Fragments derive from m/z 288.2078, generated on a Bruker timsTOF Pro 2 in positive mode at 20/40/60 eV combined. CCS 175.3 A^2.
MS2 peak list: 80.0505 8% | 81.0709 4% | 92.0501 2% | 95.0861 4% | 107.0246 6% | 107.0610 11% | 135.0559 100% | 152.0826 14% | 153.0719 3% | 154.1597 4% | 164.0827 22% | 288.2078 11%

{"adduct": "[M+H]+", "neutral_mass": "287.1998", "formula": "C17H25N3O", "smiles": "CC(C)C1N(C(=O)c2c[nH]c(C3CC3)n2)CC12CCCC2"}
